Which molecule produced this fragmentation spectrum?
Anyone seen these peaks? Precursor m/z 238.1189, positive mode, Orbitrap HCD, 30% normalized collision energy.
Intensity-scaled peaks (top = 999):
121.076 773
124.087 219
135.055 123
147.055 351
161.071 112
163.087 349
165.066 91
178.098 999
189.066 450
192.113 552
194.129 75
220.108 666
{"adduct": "[M+H]+", "formula": "C11H15N3O3", "smiles": "Cn1cc(C2C(C(=O)O)CCC(=O)N2C)cn1"}
